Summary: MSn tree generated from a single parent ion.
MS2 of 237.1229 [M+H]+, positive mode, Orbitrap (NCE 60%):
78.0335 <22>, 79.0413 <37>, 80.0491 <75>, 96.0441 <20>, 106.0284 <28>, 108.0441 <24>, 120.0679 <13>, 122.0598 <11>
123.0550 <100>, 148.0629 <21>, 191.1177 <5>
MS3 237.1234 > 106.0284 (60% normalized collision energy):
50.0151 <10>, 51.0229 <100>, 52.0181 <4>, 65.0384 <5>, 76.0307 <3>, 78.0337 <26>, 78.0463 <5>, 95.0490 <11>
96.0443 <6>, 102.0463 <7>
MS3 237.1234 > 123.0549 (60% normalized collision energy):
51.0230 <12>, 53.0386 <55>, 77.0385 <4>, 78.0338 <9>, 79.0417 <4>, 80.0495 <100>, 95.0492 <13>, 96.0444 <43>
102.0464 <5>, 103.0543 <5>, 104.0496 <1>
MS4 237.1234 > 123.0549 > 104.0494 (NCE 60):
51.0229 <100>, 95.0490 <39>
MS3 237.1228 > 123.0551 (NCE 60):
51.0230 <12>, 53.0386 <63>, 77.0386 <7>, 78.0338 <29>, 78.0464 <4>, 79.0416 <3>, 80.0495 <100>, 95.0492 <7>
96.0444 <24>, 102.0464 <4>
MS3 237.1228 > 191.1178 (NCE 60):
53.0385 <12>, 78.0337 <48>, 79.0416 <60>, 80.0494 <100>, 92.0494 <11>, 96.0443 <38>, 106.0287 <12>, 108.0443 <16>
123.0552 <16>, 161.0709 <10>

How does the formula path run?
C12H17N2O3+ -(C6H13NO2)-> C6H4NO+
C12H17N2O3+ -(C6H10O2)-> C6H7N2O+
C12H17N2O3+ -(C6H10O2)-> C6H7N2O+
C12H17N2O3+ -(CH2O2)-> C11H15N2O+
FORMULA	C12H16N2O3
SMILES	CC(C)C(C)(NC(=O)c1cccnc1)C(=O)O
